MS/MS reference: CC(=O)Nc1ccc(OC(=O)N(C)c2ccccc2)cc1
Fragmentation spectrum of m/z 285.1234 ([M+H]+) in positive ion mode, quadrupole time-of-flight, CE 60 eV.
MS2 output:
- large (over 30%): 77.0388 [C6H5+], 106.0653 [C7H8N+], 132.0561
- medium (5 to 30%): 79.0544 [C6H7+], 91.0294, 105.0451, 117.0322 [C8H5O+], 119.0368 [C7H5NO+]
- small (up to 5%): 91.0418 [C6H5N+]
CCS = 173.5
